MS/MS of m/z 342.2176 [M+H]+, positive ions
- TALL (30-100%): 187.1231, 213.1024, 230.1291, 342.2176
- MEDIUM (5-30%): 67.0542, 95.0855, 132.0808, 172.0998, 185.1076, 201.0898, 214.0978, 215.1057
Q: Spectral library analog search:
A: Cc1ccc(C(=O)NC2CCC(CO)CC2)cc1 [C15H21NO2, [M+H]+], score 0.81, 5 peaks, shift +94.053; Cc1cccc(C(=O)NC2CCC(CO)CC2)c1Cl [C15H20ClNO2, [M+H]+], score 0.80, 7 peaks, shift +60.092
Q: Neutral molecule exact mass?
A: 341.2103
Q: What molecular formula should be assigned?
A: C20H27N3O2
Q: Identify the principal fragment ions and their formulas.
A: 230.1291 C13H16N3O+, 213.1024 C13H13N2O+, 187.1231 C12H15N2+, 185.1076 C12H13N2+, 95.0855 C7H11+
Q: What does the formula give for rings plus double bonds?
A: 9
Q: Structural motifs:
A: amide, alcohol, benzene ring
Q: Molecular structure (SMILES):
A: OCC1CCC(NC(=O)c2ccc3nc(CC)c(CC)nc3c2)CC1
Q: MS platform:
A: Orbitrap ID-X
Q: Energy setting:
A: stepped or merged NCE 20/45/60
